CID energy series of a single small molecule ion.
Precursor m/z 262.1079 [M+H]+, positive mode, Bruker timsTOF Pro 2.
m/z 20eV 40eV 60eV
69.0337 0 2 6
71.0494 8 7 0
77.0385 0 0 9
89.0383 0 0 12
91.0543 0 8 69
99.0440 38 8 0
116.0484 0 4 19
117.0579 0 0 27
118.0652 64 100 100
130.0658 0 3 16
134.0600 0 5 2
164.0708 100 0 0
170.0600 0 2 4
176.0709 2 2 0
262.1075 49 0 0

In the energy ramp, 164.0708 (C9H10NO2+) starts as the base peak and 118.0652 (C8H8N+) ends as it.
1. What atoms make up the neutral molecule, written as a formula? C14H15NO4
2. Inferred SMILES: O=C(O)C1CN(C(=O)C2CCOC2)c2ccccc21
